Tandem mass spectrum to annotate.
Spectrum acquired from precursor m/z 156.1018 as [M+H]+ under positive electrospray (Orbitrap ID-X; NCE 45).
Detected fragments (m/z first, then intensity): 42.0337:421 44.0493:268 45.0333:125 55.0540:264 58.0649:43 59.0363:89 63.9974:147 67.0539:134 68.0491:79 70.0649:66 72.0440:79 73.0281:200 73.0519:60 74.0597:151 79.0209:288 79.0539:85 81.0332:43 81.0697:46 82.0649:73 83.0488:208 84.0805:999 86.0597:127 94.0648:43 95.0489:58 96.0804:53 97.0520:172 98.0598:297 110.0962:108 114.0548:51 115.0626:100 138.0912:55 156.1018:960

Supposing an [M+H]+ ion, M works out to 156.1018 - 1.0073 = 155.0945 Da.
Formula: C8H13NO2 | error -0.7 ppm | RDBE 3 | only hit within 5 ppm
Product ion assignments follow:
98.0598 C5H8NO+, loss of C3H6O
84.0805 C5H10N+, loss of C3H4O2; tetrahydropyridinium (piperidine type)
55.0540 C4H7+, loss of C4H7NO2
44.0493 C2H6N+, loss of C6H8O2
42.0337 C2H4N+, loss of C6H10O2
Q: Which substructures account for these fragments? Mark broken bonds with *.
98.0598 *C1C2OC2C(*)N1C
Which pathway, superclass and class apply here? Alkaloids; Ornithine alkaloids
Structure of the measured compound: Scopine, C8H13NO2, CN1C2CC(O)CC1C1OC12.
